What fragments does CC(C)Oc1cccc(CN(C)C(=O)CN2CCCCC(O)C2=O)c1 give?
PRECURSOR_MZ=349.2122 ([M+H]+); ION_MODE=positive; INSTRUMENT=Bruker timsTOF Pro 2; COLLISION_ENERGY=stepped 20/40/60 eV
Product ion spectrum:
(70.065, 5), (85.065, 9), (97.065, 9),
(107.049, 16), (114.092, 56), (117.070, 9),
(128.107, 14), (142.087, 45), (149.097, 11),
(170.082, 100), (180.139, 7)
Ion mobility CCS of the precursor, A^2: 184.8
